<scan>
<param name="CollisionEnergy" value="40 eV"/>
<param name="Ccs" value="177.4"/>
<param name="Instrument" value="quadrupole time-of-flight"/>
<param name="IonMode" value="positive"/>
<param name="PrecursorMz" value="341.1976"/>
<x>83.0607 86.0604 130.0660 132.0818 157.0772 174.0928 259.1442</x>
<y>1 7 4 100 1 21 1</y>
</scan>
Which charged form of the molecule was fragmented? [M+H]+. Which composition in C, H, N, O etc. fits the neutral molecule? C19H24N4O2. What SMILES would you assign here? CC(=O)N1Cc2ccccc2CC1C(=O)NCCCn1ccnc1C.
